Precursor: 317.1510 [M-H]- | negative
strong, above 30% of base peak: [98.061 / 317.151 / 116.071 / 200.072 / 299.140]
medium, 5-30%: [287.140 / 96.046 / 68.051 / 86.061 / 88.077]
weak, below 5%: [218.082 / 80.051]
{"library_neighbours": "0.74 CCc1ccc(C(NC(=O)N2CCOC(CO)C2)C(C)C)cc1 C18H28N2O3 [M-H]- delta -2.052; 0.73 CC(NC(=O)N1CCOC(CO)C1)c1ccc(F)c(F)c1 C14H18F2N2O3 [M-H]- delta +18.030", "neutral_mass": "318.1580", "formula": "C17H22N2O4", "name": "(3R)-3-(hydroxymethyl)-N-[2-(2-methyl-1-benzofuran-3-yl)ethyl]morpholine-4-carboxamide", "smiles": "OCC1COCCN1C(=O)NCCc1c(C)oc2ccccc12", "instrument": "Bruker timsTOF Pro 2", "collision_energy": "stepped 20/40/60 eV", "ccs": "180.1"}
